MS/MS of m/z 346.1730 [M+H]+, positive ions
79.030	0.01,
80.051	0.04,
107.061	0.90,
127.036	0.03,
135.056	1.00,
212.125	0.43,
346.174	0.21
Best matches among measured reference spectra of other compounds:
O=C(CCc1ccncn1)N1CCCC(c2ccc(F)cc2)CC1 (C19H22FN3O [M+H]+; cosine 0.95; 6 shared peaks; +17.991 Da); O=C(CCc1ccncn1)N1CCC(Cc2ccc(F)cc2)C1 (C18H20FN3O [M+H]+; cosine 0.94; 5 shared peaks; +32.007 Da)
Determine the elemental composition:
C19H21F2N3O
Suggested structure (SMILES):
O=C(CCc1ccncn1)N1CCC(Cc2ccc(F)c(F)c2)CC1
MS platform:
Bruker timsTOF Pro 2
Which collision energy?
stepped 20/40/60 eV
CCS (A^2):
186.7
